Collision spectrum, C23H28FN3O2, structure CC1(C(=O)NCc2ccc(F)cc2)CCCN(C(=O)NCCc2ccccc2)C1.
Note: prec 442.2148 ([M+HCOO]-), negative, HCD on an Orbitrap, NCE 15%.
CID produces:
tall [>30%]: 249.1399 396.2085 [C23H27FN3O2-]
medium [5-30%]: 44.9976
short [<5%]: 44.0244 442.2131
